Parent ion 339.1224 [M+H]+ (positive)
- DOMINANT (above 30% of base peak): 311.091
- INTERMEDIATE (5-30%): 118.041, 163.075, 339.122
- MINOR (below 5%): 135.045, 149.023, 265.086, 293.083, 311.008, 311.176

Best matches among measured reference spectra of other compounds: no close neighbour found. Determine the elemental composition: C20H18O5. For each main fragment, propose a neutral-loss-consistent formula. 311.091 C18H15O5+, 163.075 C10H11O2+, 118.041 C8H6O+. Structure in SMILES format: CCOC(=O)c1ccc(COc2ccc3c(C)cc(=O)oc3c2)cc1. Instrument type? Orbitrap ID-X. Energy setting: NCE 20%.
